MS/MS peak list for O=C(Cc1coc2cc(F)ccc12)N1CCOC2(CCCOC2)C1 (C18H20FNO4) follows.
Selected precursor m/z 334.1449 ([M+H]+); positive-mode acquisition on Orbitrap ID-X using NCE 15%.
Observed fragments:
97.0647 ... 100; 250.0875 ... 11; 334.1449 ... 61
